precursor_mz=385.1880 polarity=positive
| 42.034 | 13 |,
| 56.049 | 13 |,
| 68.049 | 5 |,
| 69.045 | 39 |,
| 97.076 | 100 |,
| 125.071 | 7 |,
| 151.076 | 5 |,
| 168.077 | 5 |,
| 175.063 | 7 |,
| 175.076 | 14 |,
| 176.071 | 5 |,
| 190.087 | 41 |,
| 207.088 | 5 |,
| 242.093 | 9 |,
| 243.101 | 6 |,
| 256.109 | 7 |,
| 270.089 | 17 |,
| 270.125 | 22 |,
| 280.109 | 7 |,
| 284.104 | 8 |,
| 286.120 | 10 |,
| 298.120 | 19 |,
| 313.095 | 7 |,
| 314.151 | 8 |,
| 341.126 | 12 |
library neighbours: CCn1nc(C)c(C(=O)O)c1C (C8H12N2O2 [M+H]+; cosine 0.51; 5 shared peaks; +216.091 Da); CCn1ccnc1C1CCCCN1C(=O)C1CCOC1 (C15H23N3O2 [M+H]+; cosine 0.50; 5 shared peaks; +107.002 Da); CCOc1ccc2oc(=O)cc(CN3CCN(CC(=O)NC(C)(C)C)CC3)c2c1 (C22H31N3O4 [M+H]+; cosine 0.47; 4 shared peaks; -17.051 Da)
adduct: [M+H]+
formula: C20H24N4O4
precursor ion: C20H25N4O4+
fragments: 341.126 C17H17N4O4+, 207.088 C9H11N4O2+, 151.076 C9H11O2+
rdbe: 11
name: Istradefylline
smiles: CCn1c(=O)c2c(nc(C=Cc3ccc(OC)c(OC)c3)n2C)n(CC)c1=O
instrument: Orbitrap ID-X
collision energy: NCE 60%
